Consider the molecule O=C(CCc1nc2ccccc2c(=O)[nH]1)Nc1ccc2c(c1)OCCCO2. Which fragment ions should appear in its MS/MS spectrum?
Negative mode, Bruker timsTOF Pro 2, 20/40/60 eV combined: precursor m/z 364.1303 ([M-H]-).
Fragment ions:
- dominant, >30%: 364.1309 199.0516 171.0567
- intermediate, 5-30%: 134.0617
- minor, <5%: 164.0718 120.0457 108.0458
